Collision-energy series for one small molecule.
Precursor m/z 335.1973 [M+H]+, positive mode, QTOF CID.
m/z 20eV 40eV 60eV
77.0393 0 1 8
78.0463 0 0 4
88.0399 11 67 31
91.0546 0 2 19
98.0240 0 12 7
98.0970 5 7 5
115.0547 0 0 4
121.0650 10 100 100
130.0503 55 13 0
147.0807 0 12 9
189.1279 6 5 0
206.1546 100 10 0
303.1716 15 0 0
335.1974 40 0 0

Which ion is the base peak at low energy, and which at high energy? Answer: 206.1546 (C13H20NO+) and 121.0650 (C8H9O+), respectively.
FORMULA: C18H26N2O4
SMILES: COC(=O)NCCC(=O)N1CCCCCC1c1ccc(OC)cc1
